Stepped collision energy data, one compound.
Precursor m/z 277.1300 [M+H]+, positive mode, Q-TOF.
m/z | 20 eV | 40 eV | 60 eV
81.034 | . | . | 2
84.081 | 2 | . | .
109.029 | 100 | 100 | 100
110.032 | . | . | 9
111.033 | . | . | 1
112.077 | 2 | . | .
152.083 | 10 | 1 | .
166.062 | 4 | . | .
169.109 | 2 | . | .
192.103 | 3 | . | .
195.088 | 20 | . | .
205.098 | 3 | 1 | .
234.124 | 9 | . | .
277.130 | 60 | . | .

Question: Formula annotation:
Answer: C13H16N4O3
Question: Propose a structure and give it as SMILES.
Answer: Cc1occc1C(=O)N1CCCC(c2nnc(N)o2)C1
